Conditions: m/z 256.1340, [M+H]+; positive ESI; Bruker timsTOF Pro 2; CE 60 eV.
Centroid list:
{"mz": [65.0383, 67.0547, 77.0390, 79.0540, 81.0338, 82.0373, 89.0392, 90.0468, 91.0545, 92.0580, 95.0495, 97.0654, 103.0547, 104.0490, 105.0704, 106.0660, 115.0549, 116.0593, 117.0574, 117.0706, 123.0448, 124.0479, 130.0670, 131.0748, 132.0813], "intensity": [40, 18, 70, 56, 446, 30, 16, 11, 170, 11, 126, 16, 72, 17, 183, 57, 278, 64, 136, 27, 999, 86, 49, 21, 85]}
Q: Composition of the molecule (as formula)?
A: C16H17NO2
Q: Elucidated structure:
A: Cc1cc(C(=O)Nc2ccc3c(c2)CCC3)c(C)o1
Q: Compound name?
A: N-(2,3-dihydro-1H-inden-5-yl)-2,5-dimethylfuran-3-carboxamide
